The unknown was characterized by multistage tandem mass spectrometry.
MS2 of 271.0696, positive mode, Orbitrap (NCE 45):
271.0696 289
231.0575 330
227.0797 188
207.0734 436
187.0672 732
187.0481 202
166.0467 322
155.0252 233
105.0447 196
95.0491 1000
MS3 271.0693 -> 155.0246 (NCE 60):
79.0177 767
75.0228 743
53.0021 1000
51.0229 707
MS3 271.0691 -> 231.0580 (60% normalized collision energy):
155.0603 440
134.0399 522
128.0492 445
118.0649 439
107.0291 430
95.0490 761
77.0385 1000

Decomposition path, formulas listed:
C12H10F3N2O2+ -(C6H6F2)-> C6H4FN2O2+
C12H10F3N2O2+ -(F2H2)-> C12H8FN2O2+
What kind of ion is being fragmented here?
[M+H]+
What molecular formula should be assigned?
C12H9F3N2O2
Canonical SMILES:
Cc1nn(-c2ccccc2)c(C(F)(F)F)c1C(=O)O
